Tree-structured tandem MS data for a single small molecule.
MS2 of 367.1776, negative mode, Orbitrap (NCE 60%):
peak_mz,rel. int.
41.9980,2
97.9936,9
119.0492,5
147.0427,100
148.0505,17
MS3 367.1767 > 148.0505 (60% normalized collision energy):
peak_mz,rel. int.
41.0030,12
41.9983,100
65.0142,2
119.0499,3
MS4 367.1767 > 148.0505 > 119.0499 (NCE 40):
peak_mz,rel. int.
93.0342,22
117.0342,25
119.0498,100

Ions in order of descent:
C20H23N4O3- -(C13H17NO2)-> C7H6N3O- -(CHO)-> C6H5N3-
Selected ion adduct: [M-H]-
From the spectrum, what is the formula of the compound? C20H24N4O3
Deduced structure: CC(C)(C)NC(=O)COc1ccc(CNc2ccc3[nH]c(=O)[nH]c3c2)cc1
